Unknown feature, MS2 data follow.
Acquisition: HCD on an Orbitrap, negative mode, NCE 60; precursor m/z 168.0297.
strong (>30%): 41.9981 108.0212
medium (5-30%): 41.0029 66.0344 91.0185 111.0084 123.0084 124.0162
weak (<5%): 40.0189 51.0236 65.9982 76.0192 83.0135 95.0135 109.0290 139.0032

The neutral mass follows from [M-H]- as 168.0297 + 1.0073 = 169.0370 Da.
Exam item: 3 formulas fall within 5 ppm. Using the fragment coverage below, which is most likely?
C5H9F2NOS -1.9 ppm, 58%
C7H7NO4 -3.1 ppm, 100%
C8H8FNS +4.9 ppm, 5%
Alternative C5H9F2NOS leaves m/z 108.0212 unexplained; C7H7NO4 annotates it as C6H4O2-.
Fragment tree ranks C7H7NO4 first (-3.1 ppm, RDBE 5).
Diagnostic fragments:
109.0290 C6H5O2-, loss of CHNO2
108.0212 C6H4O2-, loss of CH2NO2
91.0185 C6H3O-, loss of CH3NO3
41.9981 CNO-, loss of C6H6O3; cyanate
Bond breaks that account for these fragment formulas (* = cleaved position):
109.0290 *c1ccc(O)c(O)c1
108.0212 *c1ccc(O)c(O)c1
Spectrum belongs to Didox (C7H7NO4); structure given as O=C(NO)c1ccc(O)c(O)c1.
A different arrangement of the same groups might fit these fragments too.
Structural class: Benzene and substituted derivatives / Benzoic acids and derivatives
